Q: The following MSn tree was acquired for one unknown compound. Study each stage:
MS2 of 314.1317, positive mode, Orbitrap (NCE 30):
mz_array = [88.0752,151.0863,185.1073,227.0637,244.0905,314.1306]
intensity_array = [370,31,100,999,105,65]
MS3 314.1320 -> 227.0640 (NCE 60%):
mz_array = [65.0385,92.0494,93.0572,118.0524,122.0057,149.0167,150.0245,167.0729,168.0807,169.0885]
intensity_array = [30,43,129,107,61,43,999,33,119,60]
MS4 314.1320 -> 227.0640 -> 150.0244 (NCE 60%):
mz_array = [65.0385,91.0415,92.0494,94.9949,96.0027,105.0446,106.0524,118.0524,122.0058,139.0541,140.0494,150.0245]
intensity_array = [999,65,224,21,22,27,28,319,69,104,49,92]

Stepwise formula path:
C17H20N3OS+ -(C4H9NO)-> C13H11N2S+ -(C6H5)-> C7H6N2S+
Which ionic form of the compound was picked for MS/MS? [M+H]+. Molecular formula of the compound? C17H19N3OS. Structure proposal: c1cccc(Nc2ccc(NC(=S)NC(=O)C(C)C)cc2)c1.
